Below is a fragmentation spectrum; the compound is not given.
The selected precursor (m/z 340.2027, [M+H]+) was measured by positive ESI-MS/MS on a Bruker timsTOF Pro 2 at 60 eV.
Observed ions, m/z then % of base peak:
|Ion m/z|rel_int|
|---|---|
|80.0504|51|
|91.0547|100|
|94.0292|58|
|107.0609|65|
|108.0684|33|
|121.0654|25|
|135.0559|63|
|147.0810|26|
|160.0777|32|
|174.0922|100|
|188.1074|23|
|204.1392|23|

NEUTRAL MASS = 339.1947
PRECURSOR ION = C20H26N3O2+
FORMULA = C20H25N3O2
RDBE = 10
GROUPS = amide; methoxy; benzene ring; piperidine; pyrimidine
SMILES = COc1ccccc1C1CCC(C)CN1C(=O)c1cnc(C)nc1C
